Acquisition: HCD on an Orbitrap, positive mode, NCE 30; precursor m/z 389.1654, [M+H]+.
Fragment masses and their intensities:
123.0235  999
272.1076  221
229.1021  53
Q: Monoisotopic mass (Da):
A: 388.1587
Q: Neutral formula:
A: C24H21FN2O2
Q: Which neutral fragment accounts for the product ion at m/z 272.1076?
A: C8H7N
Q: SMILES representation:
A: COc1ccc(C(CNC(=O)c2ccccc2F)c2c[nH]c3ccccc23)cc1
